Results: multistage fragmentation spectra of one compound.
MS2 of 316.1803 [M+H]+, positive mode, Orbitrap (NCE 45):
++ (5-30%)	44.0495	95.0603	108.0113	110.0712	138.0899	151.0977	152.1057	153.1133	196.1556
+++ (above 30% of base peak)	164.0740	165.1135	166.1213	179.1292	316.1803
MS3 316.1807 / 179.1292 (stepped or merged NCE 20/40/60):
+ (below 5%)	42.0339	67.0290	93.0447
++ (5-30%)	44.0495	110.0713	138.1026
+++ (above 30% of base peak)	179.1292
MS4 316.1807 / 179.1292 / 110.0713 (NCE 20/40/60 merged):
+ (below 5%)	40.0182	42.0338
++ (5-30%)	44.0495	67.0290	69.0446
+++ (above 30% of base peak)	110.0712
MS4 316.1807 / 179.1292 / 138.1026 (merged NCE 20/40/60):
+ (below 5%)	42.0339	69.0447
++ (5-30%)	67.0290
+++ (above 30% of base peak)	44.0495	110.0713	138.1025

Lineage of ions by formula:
C13H26N5O2S+, minus C4H11NO2S gives C9H15N4+, minus C4H7N gives C5H8N3+
C13H26N5O2S+, minus C4H11NO2S gives C9H15N4+, minus C2H3N gives C7H12N3+
Empirical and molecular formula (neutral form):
C13H25N5O2S
Suggested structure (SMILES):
CCCCS(=O)(=O)NCCNc1cc(NCC)nc(C)n1
